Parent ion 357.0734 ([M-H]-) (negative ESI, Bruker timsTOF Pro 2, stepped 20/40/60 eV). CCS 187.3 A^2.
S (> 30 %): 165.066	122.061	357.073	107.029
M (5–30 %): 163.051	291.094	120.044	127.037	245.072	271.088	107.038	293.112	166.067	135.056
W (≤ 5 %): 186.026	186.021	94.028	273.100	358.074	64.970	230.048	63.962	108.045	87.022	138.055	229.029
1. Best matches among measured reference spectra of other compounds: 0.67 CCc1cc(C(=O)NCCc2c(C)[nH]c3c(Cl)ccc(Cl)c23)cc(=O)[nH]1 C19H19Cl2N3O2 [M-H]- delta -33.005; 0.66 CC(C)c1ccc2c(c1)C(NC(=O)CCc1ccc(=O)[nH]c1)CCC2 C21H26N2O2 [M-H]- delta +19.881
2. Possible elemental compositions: C15H16F2N2O4S (+2.2 ppm), C14H21ClF2O4S (-2.9 ppm), C12H20ClF5O2S (+3.9 ppm), C13H13F3N6OS (-4.7 ppm); 135 CHNOPSFCl formulas within 10 ppm
3. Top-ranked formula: C15H16F2N2O4S
4. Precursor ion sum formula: C15H15F2N2O4S-
5. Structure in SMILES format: O=C(N)C1CCS(=O)(=O)C12CN(C(=O)c1c(F)cc(C)cc1F)C2
